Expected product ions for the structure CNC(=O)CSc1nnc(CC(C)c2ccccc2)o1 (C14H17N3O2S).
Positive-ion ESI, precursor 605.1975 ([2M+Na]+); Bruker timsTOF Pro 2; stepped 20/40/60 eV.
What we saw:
big peaks [> 30 %] | 314.0934 [C14H17N3NaO2S+]
mid-size peaks [5–30 %] | 169.0064 [C6H5N2O2S+]
small peaks [≤ 5 %] | 168.0754, 168.0795
Ion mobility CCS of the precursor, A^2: 235.5
